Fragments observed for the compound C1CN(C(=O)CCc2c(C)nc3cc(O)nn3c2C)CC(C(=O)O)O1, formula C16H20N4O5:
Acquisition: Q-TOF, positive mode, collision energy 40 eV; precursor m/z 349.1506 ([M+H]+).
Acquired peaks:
# HIGH (over 30%)
176.083 [C9H10N3O+]
# MID (5 to 30%)
218.093 [C11H12N3O2+] 349.151 [C16H21N4O5+]
# LOW (up to 5%)
174.077 [C7H12NO4+] 148.087 [C8H10N3+] 178.061 190.098 [C10H12N3O+] 86.060 [C4H8NO+] 321.156 [C15H21N4O4+] 132.065 [C5H10NO3+]
CCS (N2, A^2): 173.1
